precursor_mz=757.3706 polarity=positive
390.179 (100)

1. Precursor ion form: [2M+Na]+
2. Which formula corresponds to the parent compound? C21H25N3O3
3. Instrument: Bruker timsTOF Pro 2
4. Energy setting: 40 eV
5. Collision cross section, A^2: 277.3
